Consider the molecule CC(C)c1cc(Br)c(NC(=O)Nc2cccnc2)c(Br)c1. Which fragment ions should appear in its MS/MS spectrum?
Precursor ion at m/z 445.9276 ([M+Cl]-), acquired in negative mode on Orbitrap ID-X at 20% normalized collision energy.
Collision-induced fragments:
# dominant [above 30% of base peak]
409.9503 [C15H14Br2N3O-], 289.9178 [C9H10Br2N-], 93.0454 [C5H5N2-]
